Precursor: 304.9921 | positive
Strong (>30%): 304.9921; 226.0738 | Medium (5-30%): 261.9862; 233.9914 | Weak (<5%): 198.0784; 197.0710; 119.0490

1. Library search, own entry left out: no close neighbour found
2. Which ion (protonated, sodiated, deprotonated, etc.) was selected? [M+H]+
3. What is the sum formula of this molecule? C13H9BrN2O2
4. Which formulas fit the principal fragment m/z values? 226.0738 C13H10N2O2+, 197.0710 C12H9N2O+
5. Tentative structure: c1cc(Br)oc1-c1nnc(-c2ccc(C)cc2)o1
6. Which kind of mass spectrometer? Orbitrap ID-X
7. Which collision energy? NCE 20%
